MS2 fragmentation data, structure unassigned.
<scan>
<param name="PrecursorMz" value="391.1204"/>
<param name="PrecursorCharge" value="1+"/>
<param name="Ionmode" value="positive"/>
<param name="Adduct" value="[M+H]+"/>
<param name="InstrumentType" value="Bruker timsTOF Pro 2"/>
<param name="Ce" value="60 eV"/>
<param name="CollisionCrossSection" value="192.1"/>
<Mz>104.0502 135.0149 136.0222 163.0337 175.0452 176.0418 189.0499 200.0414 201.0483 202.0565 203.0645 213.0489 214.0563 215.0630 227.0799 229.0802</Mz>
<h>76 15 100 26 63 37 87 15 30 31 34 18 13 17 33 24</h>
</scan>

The [M+H]+ assignment implies a neutral mass of 391.1204 - 1.0073 = 390.1131 Da.
Accurate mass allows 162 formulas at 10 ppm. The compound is C19H17F3N4S (+1.3 ppm, 12 rings plus double bonds).
MS2 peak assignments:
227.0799 C11H10F3N2+, loss of C8H8N2S
203.0645 C11H11N2S+, loss of C8H7F3N2
201.0483 C11H9N2S+, loss of C8H9F3N2
136.0222 C7H6NS+, loss of C12H12F3N3
104.0502 C7H6N+, loss of C12H12F3N3S
These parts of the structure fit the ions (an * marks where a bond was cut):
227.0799 *C1CCN(c2cc(C(F)(F)F)ccn2)CC1
Spectrum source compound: FC(F)(F)c1ccnc(N2CCC(c3nc(-c4ccncc4)cs3)CC2)c1, C19H17F3N4S.
